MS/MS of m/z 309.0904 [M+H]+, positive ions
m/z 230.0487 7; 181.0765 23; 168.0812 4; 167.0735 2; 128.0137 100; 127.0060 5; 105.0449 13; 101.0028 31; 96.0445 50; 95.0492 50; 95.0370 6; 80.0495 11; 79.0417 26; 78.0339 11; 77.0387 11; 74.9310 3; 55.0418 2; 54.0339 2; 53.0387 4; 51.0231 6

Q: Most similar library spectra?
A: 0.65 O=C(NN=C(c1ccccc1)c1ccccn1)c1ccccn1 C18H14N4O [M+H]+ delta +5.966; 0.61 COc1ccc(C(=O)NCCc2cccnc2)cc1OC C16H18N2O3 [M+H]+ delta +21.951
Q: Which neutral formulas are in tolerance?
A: C12H10F2N6O2 (-0.7 ppm), C17H13ClN4 (+0.8 ppm), C11H14F2N2O6 (+3.7 ppm), C9H16F4N2O3S (+4.4 ppm); 34 CHNOPSFCl formulas within 5 ppm
Q: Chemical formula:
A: C17H13ClN4
Q: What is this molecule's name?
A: JIB 04
Q: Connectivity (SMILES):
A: Clc1ccc(NN=C(c2ccccc2)c2ccccn2)nc1
Q: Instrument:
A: Orbitrap ID-X
Q: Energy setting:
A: 60% (normalized)
